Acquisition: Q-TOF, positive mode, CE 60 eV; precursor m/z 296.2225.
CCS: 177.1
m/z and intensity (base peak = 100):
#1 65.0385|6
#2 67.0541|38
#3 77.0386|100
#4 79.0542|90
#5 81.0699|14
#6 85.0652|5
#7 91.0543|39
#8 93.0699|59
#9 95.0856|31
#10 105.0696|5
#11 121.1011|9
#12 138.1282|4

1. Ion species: [M+H]+
2. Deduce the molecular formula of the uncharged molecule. C17H29NO3
3. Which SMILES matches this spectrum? CCOC1CC(NC(=O)C2CCOCC2)C12CCCCC2
